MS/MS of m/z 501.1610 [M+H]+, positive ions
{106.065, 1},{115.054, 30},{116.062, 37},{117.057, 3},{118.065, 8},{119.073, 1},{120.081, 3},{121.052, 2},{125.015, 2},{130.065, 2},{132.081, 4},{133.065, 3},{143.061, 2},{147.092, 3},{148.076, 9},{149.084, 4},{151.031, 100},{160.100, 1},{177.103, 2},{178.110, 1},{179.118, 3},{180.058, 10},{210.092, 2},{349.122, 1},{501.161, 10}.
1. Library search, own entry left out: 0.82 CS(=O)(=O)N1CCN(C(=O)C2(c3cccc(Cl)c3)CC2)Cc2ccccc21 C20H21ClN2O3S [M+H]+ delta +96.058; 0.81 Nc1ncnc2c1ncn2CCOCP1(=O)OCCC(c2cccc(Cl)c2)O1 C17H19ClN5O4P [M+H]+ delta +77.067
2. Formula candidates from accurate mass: C26H29ClN2O4S (+0.1 ppm), C26H35Cl2FS2 (-0.8 ppm), C19H35Cl2N4O3PS (-1.5 ppm), C17H33N4O7PS2 (+1.8 ppm), C28H30Cl2O4 (+3.2 ppm); 219 CHNOPSFCl formulas within 5 ppm
3. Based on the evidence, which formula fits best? C26H29ClN2O4S
4. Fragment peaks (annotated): 151.031 C9H8Cl+, 116.062 C9H8+, 115.054 C9H7+
5. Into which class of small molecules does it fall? Benzenoids > Benzene and substituted derivatives > Sulfanilides
6. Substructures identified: alcohol; methoxy; tertiary amine; aniline nitrogen; sulfonamide; benzene ring; aryl chloride
7. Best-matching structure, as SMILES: COc1ccc(S(=O)(=O)N(CCO)c2ccccc2CN(C)CC=Cc2ccc(Cl)cc2)cc1
8. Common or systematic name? kn-93
9. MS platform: Orbitrap ID-X
10. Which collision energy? stepped or merged NCE 20/30/45/60
